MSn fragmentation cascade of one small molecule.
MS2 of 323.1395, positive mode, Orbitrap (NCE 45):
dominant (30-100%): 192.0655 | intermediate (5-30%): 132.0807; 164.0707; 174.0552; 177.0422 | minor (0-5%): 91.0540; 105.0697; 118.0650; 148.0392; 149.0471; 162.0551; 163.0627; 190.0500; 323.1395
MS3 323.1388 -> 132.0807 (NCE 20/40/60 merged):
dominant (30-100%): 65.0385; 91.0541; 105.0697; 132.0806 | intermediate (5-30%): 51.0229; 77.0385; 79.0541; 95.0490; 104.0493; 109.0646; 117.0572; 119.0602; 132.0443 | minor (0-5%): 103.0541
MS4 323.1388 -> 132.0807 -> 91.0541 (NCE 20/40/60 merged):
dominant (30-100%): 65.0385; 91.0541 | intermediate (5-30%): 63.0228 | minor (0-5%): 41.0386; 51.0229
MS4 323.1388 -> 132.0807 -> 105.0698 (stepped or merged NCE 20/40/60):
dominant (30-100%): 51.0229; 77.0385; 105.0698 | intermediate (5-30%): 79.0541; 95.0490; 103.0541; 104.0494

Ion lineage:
C19H19N2O3+ -(C10H9NO3)-> C9H10N+ -(C2H3N)-> C7H7+
C19H19N2O3+ -(C10H9NO3)-> C9H10N+ -(CHN)-> C8H9+
Anyone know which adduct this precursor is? [M+H]+
What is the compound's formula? C19H18N2O3
Canonical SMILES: COc1ccc2c(c1OC)C(=O)N1N=C(c3ccc(C)cc3)CC21
